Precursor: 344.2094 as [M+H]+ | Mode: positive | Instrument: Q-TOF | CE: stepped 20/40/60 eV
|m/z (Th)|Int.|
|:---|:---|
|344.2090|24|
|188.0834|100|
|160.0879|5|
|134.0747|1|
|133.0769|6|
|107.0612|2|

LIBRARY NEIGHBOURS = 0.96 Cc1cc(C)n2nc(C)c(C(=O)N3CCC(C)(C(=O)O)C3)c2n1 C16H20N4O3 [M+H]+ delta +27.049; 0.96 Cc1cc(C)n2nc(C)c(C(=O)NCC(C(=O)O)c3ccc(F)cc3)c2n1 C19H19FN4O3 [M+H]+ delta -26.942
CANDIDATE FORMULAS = C13H28F3N5S (+1.1 ppm), C17H30ClN3O2 (-1.5 ppm), C18H25N5O2 (+3.8 ppm), C14H31ClFN3O3 (-4.9 ppm), C15H29N5O2S (-6.0 ppm); 26 CHNOPSFCl formulas within 10 ppm
FORMULA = C18H25N5O2
PRECURSOR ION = C18H26N5O2+
SMILES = Cc1cc(C)n2nc(C)c(C(=O)NCC3CN(C4CC4)CCO3)c2n1
